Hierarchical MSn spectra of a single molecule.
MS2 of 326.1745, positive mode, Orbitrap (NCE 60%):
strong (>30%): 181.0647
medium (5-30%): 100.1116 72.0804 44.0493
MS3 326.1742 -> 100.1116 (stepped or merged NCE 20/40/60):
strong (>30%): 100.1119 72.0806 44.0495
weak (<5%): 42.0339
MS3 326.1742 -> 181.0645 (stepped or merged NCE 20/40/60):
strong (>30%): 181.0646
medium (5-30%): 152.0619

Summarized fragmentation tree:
C20H24NO3+ -(C14H10O3)-> C6H14N+
C20H24NO3+ -(C7H15NO2)-> C13H9O+
{"adduct": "[M+H]+", "formula": "C20H23NO3", "smiles": "CCN(CC)CCOC(=O)C1c2ccccc2Oc2ccccc21"}
